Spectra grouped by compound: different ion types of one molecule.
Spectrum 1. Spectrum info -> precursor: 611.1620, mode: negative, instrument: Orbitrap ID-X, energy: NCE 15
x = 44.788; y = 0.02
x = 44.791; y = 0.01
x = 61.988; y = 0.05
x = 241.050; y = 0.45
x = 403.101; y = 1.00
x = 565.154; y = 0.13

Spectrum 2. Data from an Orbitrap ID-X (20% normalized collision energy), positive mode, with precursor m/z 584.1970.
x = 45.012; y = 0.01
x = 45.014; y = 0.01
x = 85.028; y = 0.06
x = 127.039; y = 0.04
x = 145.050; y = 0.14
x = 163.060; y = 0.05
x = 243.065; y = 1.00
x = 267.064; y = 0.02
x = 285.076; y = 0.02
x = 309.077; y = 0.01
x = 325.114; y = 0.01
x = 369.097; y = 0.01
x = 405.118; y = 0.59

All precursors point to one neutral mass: 566.1638 from 611.1620 as [M+HCOO]-, 566.1632 from 584.1970 as [M+NH4]+.
Suggest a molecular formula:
C26H30O14
What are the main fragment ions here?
from the [M+NH4]+ precursor, 405.118 C20H21O9+; 243.065 C14H11O4+; 163.060 C6H11O5+; 145.050 C6H9O4+; 85.028 C4H5O2+
Superclass/class:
2-arylbenzofuran flavonoids
Which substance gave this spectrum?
Mulberroside F
Which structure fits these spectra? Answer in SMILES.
OCC1OC(Oc2cc(O)cc(-c3cc4ccc(OC5OC(CO)C(O)C(O)C5O)cc4o3)c2)C(O)C(O)C1O
